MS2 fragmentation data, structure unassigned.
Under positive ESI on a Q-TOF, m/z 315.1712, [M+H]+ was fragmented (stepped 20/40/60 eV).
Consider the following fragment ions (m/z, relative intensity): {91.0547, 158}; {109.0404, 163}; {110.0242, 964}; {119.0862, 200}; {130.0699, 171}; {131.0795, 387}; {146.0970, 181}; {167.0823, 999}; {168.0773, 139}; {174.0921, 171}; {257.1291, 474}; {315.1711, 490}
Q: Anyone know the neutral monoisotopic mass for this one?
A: 314.1630
Q: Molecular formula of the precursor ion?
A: C18H23N2O3+
Q: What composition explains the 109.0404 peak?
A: C5H5N2O+
Q: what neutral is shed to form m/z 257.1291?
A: C3H6O
Q: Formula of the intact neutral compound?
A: C18H22N2O3
Q: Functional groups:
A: amide, benzene ring, morpholine
Q: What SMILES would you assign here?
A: Cc1ccc(C)c(C2CN(C(=O)c3cc(C)on3)C(C)CO2)c1
Q: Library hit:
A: 2-(2,5-dimethylphenyl)-5-methyl-4-(5-methyl-1,2-oxazole-3-carbonyl)morpholine
